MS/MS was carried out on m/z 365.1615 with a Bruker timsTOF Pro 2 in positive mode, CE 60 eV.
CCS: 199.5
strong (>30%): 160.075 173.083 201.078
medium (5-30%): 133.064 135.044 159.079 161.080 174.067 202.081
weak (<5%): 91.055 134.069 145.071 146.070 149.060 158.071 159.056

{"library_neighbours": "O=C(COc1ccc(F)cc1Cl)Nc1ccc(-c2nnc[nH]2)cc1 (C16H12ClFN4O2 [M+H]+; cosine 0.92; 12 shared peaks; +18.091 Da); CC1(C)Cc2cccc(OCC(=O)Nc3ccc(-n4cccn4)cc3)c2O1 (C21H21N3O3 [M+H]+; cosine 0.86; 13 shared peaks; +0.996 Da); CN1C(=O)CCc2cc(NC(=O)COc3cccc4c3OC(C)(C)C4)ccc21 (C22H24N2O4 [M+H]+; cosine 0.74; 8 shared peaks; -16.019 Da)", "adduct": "[M+H]+", "formula": "C20H20N4O3", "diagnostic_ions": "91.055 = benzyl/tropylium", "rdbe": "13", "groups": "amide, benzene ring", "smiles": "CC1(C)Cc2cccc(OCC(=O)Nc3ccc(-c4nnc[nH]4)cc3)c2O1"}
